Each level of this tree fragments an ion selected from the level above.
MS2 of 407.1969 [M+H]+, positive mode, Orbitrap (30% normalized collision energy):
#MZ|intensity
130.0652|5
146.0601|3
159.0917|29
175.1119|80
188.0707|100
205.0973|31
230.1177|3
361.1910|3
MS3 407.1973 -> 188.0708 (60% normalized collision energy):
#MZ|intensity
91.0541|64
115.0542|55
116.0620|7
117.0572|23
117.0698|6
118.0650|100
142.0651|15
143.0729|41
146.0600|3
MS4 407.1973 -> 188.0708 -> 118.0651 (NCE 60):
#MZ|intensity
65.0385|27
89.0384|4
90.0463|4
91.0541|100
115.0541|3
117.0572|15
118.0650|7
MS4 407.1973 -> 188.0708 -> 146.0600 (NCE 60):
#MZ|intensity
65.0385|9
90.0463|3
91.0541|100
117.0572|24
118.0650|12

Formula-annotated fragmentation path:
C24H27N2O4+ -(C13H17NO2)-> C11H10NO2+ -(C3H2O2)-> C8H8N+
C24H27N2O4+ -(C13H17NO2)-> C11H10NO2+ -(C2H2O)-> C9H8NO+
formula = C24H26N2O4
class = Carboxylic acids and derivatives
smiles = c1c(CC(=O)NC(Cc2c[nH]c3ccccc23)C(=O)O)ccc2c1CCC(C)(C)O2
name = N-((2,2-dimethyl-3,4-dihydro-2H-1-benzopyran-6-yl)acetyl)-L-tryptophan
